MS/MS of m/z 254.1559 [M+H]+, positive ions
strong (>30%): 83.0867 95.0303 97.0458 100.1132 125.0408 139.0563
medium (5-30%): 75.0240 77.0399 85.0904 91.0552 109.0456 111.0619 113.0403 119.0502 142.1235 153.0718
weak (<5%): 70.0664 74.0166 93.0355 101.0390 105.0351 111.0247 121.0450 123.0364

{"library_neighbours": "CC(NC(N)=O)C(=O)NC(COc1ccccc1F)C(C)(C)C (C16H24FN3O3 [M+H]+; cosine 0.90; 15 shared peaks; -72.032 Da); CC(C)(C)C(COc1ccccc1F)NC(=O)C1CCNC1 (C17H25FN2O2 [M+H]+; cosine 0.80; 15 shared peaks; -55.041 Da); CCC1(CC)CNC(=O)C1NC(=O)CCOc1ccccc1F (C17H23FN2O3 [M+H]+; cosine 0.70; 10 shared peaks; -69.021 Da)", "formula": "C14H20FNO2", "fragments": "139.0563 C8H8FO+; 125.0408 C7H6FO+; 97.0458 C6H6F+", "diagnostic_ions": "109.0456 = fluorobenzyl", "groups": "amide, benzene ring, aryl fluoride", "name": "N-[1-(2-fluorophenoxy)-3,3-dimethylbutan-2-yl]acetamide", "smiles": "CC(=O)NC(COc1ccccc1F)C(C)(C)C", "instrument": "Bruker timsTOF Pro 2", "collision_energy": "40 eV", "ccs": "159.3"}
